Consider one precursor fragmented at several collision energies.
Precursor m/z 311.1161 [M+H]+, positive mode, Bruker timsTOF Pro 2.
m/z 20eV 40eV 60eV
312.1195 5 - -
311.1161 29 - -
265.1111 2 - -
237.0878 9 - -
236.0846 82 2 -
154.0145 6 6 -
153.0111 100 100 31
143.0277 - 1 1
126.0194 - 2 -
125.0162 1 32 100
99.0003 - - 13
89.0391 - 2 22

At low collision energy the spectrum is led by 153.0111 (C8H6ClO+); at high energy, 125.0162 (C7H6Cl+) takes over.
fragments: 236.0846 C13H15ClNO+; 153.0111 C8H6ClO+; 125.0162 C7H6Cl+; 89.0391 C7H5+
formula: C15H19ClN2O3
smiles: Cc1cc(C(=O)N2CCC(C)(NCC(=O)O)C2)ccc1Cl
name: 2-{[1-(4-chloro-3-methylbenzoyl)-3-methylpyrrolidin-3-yl]amino}acetic acid
